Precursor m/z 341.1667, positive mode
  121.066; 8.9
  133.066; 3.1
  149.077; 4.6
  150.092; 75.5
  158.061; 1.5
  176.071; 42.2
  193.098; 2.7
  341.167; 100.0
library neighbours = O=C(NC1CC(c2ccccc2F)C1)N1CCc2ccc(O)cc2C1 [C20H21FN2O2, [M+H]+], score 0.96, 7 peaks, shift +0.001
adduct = [M+H]+
formula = C20H21FN2O2
groups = phenol, urea, benzene ring, aryl fluoride
smiles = O=C(NC1CC(c2cccc(F)c2)C1)N1CCc2ccc(O)cc2C1
instrument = Bruker timsTOF Pro 2
collision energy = 20 eV
ccs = 192.4
